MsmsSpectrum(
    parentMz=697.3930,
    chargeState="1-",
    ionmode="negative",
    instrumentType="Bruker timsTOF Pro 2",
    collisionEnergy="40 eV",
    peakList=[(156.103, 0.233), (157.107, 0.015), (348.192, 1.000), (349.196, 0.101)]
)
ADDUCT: [2M-H]-
NEUTRAL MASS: 349.2002
FORMULA: C18H27N3O4
PRECURSOR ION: C36H53N6O8-
FRAGMENTS: 348.192 C18H26N3O4-; 156.103 C8H14NO2-
RDBE: 7
SMILES: O=C(O)CCC1CCCCN1C(=O)CCc1nc(C2CCCC2)no1
NAME: 3-{1-[3-(3-cyclopentyl-1,2,4-oxadiazol-5-yl)propanoyl]piperidin-2-yl}propanoic acid
